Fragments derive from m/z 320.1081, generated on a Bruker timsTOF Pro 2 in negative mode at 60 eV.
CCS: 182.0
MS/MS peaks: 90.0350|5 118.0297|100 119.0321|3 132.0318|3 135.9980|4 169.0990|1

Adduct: [M-H]-
Formula: C15H19N3O3S
Precursor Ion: C15H18N3O3S-
Fragments: 135.9980 C5H2N3S-
Groups: phenol, alcohol, benzene ring
Smiles: Oc1ccc(-c2nnc(NCCC3(O)CCOCC3)s2)cc1
Name: 4-(2-{[5-(4-hydroxyphenyl)-1,3,4-thiadiazol-2-yl]amino}ethyl)oxan-4-ol
